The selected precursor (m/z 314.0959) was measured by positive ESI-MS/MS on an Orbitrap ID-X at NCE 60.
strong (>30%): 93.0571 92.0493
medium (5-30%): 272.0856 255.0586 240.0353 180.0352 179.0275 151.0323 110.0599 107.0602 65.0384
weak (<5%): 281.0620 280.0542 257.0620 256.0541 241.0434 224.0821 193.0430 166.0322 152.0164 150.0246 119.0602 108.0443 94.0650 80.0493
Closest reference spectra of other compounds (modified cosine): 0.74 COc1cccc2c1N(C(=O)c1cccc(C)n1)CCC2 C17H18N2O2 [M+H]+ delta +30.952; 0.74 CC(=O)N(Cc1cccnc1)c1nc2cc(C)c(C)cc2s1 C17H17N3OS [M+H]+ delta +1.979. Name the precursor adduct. [M+H]+. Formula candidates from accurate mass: C16H15N3O2S (+0.4 ppm), C8H19N5O4S2 (+2.5 ppm), C10H21Cl2N5S (-2.7 ppm), C11H15F4N3OS (+4.6 ppm); 26 CHNOPSFCl formulas within 5 ppm. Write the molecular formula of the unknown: C16H15N3O2S. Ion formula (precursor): C16H16N3O2S+. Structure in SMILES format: COc1cccc2sc(N(Cc3cccnc3)C(C)=O)nc12.
